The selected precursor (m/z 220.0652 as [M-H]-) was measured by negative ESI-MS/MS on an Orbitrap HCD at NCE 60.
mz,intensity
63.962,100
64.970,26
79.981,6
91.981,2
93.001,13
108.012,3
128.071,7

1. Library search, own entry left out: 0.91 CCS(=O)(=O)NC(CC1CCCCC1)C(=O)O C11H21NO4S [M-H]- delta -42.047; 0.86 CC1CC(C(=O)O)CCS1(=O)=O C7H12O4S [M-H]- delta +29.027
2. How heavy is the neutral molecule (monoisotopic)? 221.0722
3. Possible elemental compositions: C8H15NO4S (+1.3 ppm), C7H13FN3O2P (-2.1 ppm), C8H13ClFN3O (-2.9 ppm), C9H11N5S (-4.7 ppm); 6 CHNOPSFCl formulas within 5 ppm
4. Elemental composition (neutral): C8H15NO4S
5. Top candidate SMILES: CCS(=O)(=O)N1CCC(C(=O)O)CC1
